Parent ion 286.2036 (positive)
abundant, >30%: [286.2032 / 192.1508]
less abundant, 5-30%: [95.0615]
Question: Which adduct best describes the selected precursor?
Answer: [M+H]+
Question: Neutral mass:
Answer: 285.1953
Question: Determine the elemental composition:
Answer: C16H23N5
Question: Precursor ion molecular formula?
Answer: C16H24N5+
Question: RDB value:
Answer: 8
Question: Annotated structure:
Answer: Cc1ccnc(NCC2CCN(Cc3c[nH]nc3C)C2)c1
Question: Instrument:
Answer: Bruker timsTOF Pro 2
Question: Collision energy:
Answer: 20 eV
